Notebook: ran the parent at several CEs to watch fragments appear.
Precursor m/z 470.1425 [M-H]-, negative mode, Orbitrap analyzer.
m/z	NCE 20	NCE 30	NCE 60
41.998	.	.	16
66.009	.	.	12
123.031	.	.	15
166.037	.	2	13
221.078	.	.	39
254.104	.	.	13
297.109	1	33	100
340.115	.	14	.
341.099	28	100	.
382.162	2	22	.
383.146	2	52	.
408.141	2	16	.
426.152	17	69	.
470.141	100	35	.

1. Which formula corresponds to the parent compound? C20H21N7O7
2. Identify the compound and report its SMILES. O=C(O)CCC(NC(=O)c1ccc(N2CC3CNc4[nH]c(N)nc(=O)c4N3C2=O)cc1)C(=O)O
